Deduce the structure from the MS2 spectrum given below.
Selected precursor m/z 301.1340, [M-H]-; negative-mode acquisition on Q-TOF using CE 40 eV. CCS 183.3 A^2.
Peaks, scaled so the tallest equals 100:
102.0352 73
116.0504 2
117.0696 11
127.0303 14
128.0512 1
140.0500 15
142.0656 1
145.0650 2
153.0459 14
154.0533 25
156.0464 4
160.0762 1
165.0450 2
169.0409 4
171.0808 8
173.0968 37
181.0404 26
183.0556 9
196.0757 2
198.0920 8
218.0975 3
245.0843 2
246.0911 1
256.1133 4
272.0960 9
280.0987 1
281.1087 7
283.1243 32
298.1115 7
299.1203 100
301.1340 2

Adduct [M-H]- -> M = 301.1340 + 1.0073 = 302.1413 Da
Within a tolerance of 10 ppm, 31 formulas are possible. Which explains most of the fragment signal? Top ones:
C20H18N2O -2.1 ppm, 95%
C13H15FN8 +3.0 ppm, 89%
C17H19FN2O2 -5.9 ppm, 94%
Fragments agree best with C20H18N2O, which has 13 rings plus double bonds and a -2.1 ppm error.
Peak-by-peak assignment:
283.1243 C20H15N2-, loss of water (H2O)
154.0533 C10H6N2-, loss of C10H11O
153.0459 C10H5N2-, loss of C10H12O
140.0500 C10H6N-, loss of C10H11NO
127.0303 C8H3N2-, loss of C12H14O
117.0696 C9H9-, loss of C11H8N2O
102.0352 C7H4N-, loss of C13H13NO
Our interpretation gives N-[1-(3-cyanophenyl)cyclopropyl]-2,3-dihydro-1H-indene-5-carboxamide (C20H18N2O): N#Cc1cccc(C2(NC(=O)c3ccc4c(c3)CCC4)CC2)c1
